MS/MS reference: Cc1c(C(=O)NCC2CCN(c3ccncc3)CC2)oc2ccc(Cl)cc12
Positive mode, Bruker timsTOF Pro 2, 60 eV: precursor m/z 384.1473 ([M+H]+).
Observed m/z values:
30-100%: m/z 79.042 [C5H5N+]; 107.061 [C6H7N2+]; 108.069 [C6H8N2+]; 193.006 [C10H6ClO2+]
5-30%: m/z 133.077 [C8H9N2+]; 137.016 [C8H6Cl+]; 161.108
Ion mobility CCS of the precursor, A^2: 202.4
